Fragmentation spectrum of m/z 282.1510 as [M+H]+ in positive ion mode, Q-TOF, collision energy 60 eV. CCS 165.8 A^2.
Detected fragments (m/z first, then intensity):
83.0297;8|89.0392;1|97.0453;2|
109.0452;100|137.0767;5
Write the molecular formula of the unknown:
C15H20FNO3
SMILES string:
CCOC(=O)CCNC(=O)C(C)(C)c1cccc(F)c1
